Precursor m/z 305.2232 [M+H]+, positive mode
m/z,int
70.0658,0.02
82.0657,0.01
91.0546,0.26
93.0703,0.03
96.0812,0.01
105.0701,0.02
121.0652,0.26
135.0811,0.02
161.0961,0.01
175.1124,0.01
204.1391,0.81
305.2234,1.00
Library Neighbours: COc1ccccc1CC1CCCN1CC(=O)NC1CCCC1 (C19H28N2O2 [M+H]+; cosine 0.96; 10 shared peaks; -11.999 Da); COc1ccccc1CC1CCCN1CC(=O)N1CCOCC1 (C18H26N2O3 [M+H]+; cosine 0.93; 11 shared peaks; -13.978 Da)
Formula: C18H28N2O2
Fragments: 204.1391 C13H18NO+, 121.0652 C8H9O+, 91.0546 C7H7+
Smiles: CCC(C)NC(=O)CN1CCCC1Cc1ccccc1OC
Name: N-(butan-2-yl)-2-{2-[(2-methoxyphenyl)methyl]pyrrolidin-1-yl}acetamide
Instrument: Bruker timsTOF Pro 2
Collision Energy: stepped 20/40/60 eV
Ccs: 173.0
